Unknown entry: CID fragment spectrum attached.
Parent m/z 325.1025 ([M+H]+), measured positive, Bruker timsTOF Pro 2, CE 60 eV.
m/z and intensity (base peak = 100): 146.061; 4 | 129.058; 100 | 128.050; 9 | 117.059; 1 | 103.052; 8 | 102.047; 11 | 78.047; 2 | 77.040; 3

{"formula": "C15H17FN2O3S", "smiles": "c12cccc(S(=O)(=O)N3CCCC(F)(CO)C3)c1cccn2"}
